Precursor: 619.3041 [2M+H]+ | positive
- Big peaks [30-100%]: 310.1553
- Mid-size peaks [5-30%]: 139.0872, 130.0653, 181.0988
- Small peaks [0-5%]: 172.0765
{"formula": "C18H19N3O2", "fragments": "310.1553 C18H20N3O2+; 139.0872 C7H11N2O+; 130.0653 C9H8N+", "diagnostic_ions": "130.0653 = indolylmethyl (quinolinium)", "smiles": "Cc1cc(=O)n(C)cc1NC(=O)CCc1c[nH]c2ccccc12", "instrument": "Bruker timsTOF Pro 2", "collision_energy": "20/40/60 eV combined", "ccs": "258.6"}
